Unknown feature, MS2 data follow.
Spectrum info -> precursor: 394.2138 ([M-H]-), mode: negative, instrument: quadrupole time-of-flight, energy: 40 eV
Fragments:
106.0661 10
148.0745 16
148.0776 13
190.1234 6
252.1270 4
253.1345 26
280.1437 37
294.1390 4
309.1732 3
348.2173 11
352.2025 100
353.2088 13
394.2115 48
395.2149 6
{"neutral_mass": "395.2209", "precursor_ion": "C23H28N3O3-", "formula": "C23H29N3O3", "smiles": "CC(=O)Nc1cc(C(=O)NCc2cccc(CN3CCOC(C)C3)c2)ccc1C"}
